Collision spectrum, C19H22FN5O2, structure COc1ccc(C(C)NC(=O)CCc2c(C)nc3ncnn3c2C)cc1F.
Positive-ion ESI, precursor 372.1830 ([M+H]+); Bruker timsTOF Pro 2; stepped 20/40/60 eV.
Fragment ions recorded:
m/z          Int.
=========================
103.055      6
138.048      11
153.071      63
161.083      32
175.098      10
203.093      11
220.120      9
372.184      100
Collision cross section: 173.4
